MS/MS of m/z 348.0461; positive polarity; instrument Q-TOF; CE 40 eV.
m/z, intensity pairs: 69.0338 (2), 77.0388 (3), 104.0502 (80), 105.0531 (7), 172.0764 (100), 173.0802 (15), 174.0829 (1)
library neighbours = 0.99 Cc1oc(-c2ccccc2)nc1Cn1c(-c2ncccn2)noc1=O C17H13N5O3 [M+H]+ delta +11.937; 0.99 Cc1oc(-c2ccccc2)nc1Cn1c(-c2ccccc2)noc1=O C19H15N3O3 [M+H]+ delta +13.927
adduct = [M+H]+
formula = C17H14ClNO3S
precursor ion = C17H15ClNO3S+
rdbe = 11
smiles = O=S(=O)(Cc1nc(-c2ccccc2)oc1C)c1ccccc1Cl
